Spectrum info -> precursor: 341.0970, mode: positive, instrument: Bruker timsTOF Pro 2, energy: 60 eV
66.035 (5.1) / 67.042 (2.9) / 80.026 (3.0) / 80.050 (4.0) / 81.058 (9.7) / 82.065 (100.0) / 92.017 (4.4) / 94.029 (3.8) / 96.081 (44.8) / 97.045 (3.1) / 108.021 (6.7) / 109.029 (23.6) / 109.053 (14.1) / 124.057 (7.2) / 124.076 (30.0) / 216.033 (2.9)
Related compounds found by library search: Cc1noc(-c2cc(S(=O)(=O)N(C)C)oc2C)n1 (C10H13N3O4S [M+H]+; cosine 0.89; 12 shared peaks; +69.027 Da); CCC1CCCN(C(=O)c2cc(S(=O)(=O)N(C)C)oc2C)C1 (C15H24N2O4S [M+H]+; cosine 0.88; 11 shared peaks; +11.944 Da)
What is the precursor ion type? [M+H]+
Formula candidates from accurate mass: C14H15F2N4O2P (-1.0 ppm), C15H17FN2O4S (+1.2 ppm), C10H21ClN6OS2 (-2.8 ppm), C18H16N2O3S (+4.6 ppm), C11H13FN8O2S (+9.1 ppm); 94 CHNOPSFCl formulas within 10 ppm
What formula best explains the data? C15H17FN2O4S
Which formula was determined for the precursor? C15H18FN2O4S+
Main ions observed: 124.057 C7H7FN+, 97.045 C6H6F+, 92.017 C2H6NOS+, 82.065 C5H8N+, 81.058 C5H7N+
Inferred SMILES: Cc1cc(NC(=O)c2cc(S(=O)(=O)N(C)C)oc2C)ccc1F
